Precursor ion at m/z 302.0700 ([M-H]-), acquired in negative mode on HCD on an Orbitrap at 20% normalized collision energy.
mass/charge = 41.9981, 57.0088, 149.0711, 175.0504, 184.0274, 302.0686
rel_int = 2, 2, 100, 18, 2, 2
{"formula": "C15H14ClN3O2", "groups": "amide, urea, benzene ring, aryl chloride", "smiles": "O=C(Cc1ccccc1)NNC(=O)Nc1cccc(Cl)c1"}
